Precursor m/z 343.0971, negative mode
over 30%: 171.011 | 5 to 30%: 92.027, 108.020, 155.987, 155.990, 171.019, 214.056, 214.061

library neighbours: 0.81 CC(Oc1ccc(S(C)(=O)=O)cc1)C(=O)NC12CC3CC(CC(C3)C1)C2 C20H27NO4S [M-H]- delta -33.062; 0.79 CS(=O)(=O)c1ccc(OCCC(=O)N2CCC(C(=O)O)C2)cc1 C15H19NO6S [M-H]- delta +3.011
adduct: [M+HCOO]-
formula: C13H18N2O4S
fragments: 214.056 C9H12NO3S-, 171.011 C7H7O3S-, 155.987 C6H4O3S-, 92.027 C6H4O-
name: 3-cyclopropyl-1-[2-(4-methanesulfonylphenoxy)ethyl]urea
smiles: CS(=O)(=O)c1ccc(OCCNC(=O)NC2CC2)cc1
instrument: Bruker timsTOF Pro 2
collision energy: stepped 20/40/60 eV
ccs: 175.3
